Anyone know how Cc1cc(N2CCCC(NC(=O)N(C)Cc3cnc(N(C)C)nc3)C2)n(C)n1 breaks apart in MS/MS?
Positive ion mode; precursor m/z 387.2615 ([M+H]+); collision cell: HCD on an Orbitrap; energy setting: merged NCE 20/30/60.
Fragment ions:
mass: 109.076; intensity: 47; assignment: C6H9N2+ | mass: 110.071; intensity: 24; assignment: C5H8N3+ | mass: 119.060; intensity: 23; assignment: C7H7N2+ | mass: 124.087; intensity: 26; assignment: C6H10N3+ | mass: 136.087; intensity: 1000; assignment: C7H10N3+ |
mass: 178.134; intensity: 62; assignment: C10H16N3+ | mass: 221.140; intensity: 284; assignment: C11H17N4O+ | mass: 387.262; intensity: 32; assignment: C19H31N8O+
